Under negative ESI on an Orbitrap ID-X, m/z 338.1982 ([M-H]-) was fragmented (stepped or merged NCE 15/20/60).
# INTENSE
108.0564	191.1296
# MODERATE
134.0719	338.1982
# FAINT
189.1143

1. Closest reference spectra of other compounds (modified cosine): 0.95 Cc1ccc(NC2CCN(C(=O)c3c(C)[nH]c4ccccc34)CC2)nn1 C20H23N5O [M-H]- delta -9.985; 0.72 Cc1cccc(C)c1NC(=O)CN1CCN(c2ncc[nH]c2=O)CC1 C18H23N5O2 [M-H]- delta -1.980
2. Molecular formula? C19H25N5O
3. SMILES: C1CC(Nc2cc(C)ncn2)CCN1C(=O)Nc1ccc(C)c(C)c1
